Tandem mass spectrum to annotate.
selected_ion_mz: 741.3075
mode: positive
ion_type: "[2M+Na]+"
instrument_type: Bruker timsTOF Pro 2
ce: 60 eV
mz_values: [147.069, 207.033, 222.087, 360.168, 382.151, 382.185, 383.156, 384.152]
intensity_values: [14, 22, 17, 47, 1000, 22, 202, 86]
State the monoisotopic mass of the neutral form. 359.1594
Candidate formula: C17H21N5O4
Unsaturation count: 10
Can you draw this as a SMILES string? COc1ncccc1C(=O)N1CCOC(CNc2nccn(C)c2=O)C1
